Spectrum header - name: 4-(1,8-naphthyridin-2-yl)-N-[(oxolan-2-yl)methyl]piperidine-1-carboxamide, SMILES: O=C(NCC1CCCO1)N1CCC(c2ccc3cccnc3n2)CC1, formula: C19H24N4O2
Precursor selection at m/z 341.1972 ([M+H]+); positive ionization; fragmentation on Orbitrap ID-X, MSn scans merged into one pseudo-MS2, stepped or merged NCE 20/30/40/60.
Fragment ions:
341.1968,31 = C19H25N4O2+
273.1346,26 = C14H17N4O2+
240.1130,100 = C14H14N3O+
214.1338,34 = C13H16N3+
197.1072,42 = C13H13N2+
195.0916,6 = C13H11N2+
183.0916,8 = C12H11N2+
182.0838,9 = C12H10N2+
181.0759,16 = C12H9N2+
170.0838,10 = C11H10N2+
169.0759,56 = C11H9N2+
168.0681,18 = C11H8N2+
153.1021,9 = C8H13N2O+
132.0680,7 = C8H8N2+
131.0602,6 = C8H7N2+
122.0236,16 = C6H4NO2+
